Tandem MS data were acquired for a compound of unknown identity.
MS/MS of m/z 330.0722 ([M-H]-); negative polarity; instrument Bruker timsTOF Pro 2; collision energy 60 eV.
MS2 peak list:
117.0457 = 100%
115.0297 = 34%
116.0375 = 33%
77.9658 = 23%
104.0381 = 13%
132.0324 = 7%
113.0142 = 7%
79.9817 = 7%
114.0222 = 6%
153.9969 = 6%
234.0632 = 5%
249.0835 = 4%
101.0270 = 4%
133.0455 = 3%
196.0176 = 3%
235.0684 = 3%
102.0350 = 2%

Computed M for [M-H]-: 330.0722 + 1.0073 = 331.0795
Elemental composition C16H14FN3O2S (+1.2 ppm, RDBE 11), picked from 75 formulas within 10 ppm.
Key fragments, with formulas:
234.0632 C12H11FN2S-, loss of C4H2NO2
153.9969 C6H4NO2S-, loss of C10H9FN2
117.0457 C7H5N2-, loss of C9H8FNO2S
116.0375 C7H4N2-, loss of C9H9FNO2S
115.0297 C7H3N2-, loss of C9H10FNO2S
114.0222 C7H2N2-, loss of C9H11FNO2S
113.0142 C7HN2-, loss of C9H12FNO2S
79.9817 H2NO2S-, loss of C16H11FN2
77.9658 NO2S-, loss of C16H13FN2
Everything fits N#Cc1cc(S(N)(=O)=O)ccc1NC1CCc2ccc(F)cc21, a C16H14FN3O2S molecule.
